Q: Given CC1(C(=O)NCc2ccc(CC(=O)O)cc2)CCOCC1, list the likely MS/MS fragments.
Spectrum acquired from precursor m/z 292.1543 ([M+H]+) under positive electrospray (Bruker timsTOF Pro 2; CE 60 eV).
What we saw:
69.0705	2
77.0395	53
79.0553	33
81.0710	10
103.0549	27
104.0621	18
105.0703	27
107.0498	100
131.0498	11
149.0609	3
